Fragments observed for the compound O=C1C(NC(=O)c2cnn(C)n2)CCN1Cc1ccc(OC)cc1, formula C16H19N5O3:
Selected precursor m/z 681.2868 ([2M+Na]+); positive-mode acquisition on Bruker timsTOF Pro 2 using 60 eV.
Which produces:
"82.066","3" C5H8N+|"121.066","5" C8H9O+|"151.099","5" C7H11N4+|"352.138","100" C16H19N5NaO3+
